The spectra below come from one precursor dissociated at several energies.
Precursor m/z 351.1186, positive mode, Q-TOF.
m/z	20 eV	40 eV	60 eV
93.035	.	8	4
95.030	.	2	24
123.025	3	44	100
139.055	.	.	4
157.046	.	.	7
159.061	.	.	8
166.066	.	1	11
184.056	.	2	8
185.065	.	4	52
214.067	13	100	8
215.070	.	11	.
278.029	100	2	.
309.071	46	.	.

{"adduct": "[M+H]+", "formula": "C17H19FN2O3S", "smiles": "CC(C)N(C)S(=O)(=O)c1ccc(NC(=O)c2ccccc2F)cc1"}
